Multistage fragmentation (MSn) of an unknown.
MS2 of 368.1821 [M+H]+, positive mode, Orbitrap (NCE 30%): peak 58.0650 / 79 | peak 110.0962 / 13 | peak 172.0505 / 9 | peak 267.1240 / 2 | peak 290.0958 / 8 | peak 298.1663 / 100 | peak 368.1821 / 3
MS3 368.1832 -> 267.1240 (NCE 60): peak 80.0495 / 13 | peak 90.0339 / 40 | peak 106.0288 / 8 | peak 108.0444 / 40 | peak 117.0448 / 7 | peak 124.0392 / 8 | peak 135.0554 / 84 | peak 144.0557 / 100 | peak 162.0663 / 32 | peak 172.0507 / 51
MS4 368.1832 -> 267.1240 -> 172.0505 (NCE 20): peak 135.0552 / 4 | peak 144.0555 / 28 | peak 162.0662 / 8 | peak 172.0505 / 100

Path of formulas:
C18H22N7O2+ -(C3H7N3O)-> C15H15N4O+ -(C6H9N)-> C9H6N3O+
Q: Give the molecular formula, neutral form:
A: C18H21N7O2
Q: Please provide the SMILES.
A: O=C(NCC1CCCN(Cc2ncon2)C1)c1cccc(-n2cncn2)c1
